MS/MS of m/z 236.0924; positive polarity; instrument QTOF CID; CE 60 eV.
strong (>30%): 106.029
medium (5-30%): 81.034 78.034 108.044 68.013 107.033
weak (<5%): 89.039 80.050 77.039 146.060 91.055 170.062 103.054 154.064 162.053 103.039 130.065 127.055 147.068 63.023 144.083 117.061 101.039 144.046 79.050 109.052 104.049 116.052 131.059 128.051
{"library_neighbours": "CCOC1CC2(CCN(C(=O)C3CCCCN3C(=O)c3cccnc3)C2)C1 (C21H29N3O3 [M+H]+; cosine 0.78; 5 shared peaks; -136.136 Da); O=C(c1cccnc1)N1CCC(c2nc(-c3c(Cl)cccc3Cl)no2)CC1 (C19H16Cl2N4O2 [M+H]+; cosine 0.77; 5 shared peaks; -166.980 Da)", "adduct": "[M+H-NH3]+", "formula": "C12H16N2O4", "diagnostic_ions": "77.039 = phenyl", "groups": "amide, phenol, alcohol, benzene ring", "smiles": "CC(C)C(O)C(=O)Nc1ccc(O)cc1C(N)=O", "name": "5-hydroxy-2-[(2R)-2-hydroxy-3-methylbutanamido]benzamide"}
